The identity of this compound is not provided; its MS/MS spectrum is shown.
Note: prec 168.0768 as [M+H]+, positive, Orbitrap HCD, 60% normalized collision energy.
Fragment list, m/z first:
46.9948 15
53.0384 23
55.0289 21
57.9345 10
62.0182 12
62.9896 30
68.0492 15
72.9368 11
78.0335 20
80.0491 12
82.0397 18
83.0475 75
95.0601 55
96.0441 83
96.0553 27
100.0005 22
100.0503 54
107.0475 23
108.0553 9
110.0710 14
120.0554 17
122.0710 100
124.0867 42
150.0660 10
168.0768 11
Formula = C7H9N3O2
Smiles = O=C(O)C1CCc2nncn2C1
